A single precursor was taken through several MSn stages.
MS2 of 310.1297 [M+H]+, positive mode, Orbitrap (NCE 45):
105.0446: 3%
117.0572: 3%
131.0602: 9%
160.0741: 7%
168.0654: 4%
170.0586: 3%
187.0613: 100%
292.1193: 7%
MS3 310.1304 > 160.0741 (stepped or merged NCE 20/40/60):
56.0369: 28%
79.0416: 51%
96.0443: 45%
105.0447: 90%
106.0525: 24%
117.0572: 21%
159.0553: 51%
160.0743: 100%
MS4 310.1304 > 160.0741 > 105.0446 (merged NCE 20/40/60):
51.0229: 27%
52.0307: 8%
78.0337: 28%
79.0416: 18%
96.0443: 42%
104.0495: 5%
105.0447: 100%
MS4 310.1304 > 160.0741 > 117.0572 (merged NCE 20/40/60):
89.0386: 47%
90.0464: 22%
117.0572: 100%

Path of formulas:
C16H16N5O2+ -(C8H8NO2)-> C8H8N4+ -(C2H3N2)-> C6H5N2+
C16H16N5O2+ -(C8H8NO2)-> C8H8N4+ -(HN3)-> C8H7N+
{"formula": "C16H15N5O2", "smiles": "O=C(Nc1cn[nH]c1-c1ccccn1)c1noc2c1CCCC2"}
